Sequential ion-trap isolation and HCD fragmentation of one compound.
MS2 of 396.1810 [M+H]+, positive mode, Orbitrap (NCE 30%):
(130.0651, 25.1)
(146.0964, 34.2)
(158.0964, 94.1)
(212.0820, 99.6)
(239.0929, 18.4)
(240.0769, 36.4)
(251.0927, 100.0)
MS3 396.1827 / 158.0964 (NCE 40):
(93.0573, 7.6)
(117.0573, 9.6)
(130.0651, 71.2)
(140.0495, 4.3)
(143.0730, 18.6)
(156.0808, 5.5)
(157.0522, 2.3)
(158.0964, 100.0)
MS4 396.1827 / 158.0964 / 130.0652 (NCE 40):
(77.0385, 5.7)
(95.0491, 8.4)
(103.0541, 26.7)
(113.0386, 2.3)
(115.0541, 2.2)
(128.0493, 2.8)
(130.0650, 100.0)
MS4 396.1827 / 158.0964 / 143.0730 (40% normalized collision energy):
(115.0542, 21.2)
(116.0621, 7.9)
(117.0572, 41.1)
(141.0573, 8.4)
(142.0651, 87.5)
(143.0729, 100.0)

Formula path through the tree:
C24H22N5O+, minus C13H10N4O gives C11H12N+, minus C2H4 gives C9H8N+
C24H22N5O+, minus C13H10N4O gives C11H12N+, minus CH3 gives C10H9N+
Formula	C24H21N5O
Smiles	O=C(c1cc(-c2cnc3[nH]ccc3c2)ccn1)N1CC2(CCC2)C1c1cccnc1
